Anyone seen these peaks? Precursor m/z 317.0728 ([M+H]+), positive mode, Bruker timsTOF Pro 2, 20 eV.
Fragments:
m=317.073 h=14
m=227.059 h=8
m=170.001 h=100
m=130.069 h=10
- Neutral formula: C13H17ClN2O3S
- rdbe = 6
- Proposed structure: COc1ncc(C(=O)N2CC(C)S(=O)C(C)C2)cc1Cl
